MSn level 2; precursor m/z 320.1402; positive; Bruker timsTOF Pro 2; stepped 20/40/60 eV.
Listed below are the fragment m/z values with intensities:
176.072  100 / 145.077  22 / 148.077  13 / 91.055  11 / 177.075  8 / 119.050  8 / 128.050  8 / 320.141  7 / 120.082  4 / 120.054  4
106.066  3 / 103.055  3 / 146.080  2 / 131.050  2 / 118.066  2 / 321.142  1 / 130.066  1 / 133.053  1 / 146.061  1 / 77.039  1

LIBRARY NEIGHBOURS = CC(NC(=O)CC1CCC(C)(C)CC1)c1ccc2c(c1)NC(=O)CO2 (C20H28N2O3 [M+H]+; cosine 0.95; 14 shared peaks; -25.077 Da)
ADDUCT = [M+H]+
CANDIDATE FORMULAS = C14H20F3N3S (-0.2 ppm), C8H22FN5O5S (+1.1 ppm), C19H17N3O2 (+2.7 ppm), C9H23F2N5OS2 (+5.4 ppm); 42 CHNOPSFCl formulas within 10 ppm
FORMULA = C19H17N3O2
PRECURSOR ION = C19H18N3O2+
SMILES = CC(Nc1ccc2ccccc2n1)c1ccc2c(c1)NC(=O)CO2
